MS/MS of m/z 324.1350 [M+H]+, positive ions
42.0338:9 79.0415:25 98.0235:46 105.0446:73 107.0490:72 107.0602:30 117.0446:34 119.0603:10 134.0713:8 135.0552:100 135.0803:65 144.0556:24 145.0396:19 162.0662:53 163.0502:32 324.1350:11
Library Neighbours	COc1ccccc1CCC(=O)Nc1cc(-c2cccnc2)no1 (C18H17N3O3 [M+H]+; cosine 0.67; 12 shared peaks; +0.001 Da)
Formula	C18H17N3O3
Fragments	162.0662 C8H8N3O+, 145.0396 C8H5N2O+, 144.0556 C8H6N3+, 135.0803 C9H11O+, 119.0603 C7H7N2+, 117.0446 C7H5N2+, 107.0490 C7H7O+, 79.0415 C5H5N+
Diagnostic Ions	107.0490 = hydroxybenzyl
Smiles	CCOc1ccc(CC(=O)Nc2cc(-c3cccnc3)no2)cc1
Name	2-(4-ETHOXYPHENYL)-N-[3-(PYRIDIN-3-YL)-1,2-OXAZOL-5-YL]ACETAMIDE
Instrument	Orbitrap ID-X
Collision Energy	45% (normalized)
